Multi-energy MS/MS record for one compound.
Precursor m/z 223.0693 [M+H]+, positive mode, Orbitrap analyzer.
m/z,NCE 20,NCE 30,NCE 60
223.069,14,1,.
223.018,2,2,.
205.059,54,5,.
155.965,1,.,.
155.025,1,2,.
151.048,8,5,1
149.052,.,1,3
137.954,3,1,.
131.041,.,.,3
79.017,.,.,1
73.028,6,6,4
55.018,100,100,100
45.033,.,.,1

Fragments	205.059 C8H8F3N2O+, 55.018 C3H3O+
Formula	C8H9F3N2O2
Smiles	Cc1cc(C(F)(F)F)nn1CCC(=O)O
Name	3-[5-methyl-3-(trifluoromethyl)-1H-pyrazol-1-yl]propanoic acid
